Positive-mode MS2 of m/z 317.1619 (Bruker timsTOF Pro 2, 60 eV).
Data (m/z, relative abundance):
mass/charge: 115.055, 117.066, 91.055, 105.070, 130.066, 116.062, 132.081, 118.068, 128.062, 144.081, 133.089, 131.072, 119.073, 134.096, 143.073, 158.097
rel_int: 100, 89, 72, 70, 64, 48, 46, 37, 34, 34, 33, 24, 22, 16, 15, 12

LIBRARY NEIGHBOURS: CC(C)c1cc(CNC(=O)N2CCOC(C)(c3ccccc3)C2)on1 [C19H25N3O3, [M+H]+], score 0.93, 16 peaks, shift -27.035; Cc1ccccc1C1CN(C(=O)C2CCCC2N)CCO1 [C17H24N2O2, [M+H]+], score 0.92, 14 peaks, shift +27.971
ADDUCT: [M+H]+
CANDIDATE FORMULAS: C10H26Cl2N6O (+0.3 ppm), C16H20N4O3 (+3.4 ppm), C8H25ClN8OS (-4.5 ppm), C16H23ClF2N2 (+9.0 ppm); 35 CHNOPSFCl formulas within 10 ppm
FORMULA: C16H20N4O3
DIAGNOSTIC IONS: 91.055 = benzyl/tropylium
RDBE: 9
SMILES: Cc1ccccc1C1CN(C(=O)NCc2nonc2C)CCO1
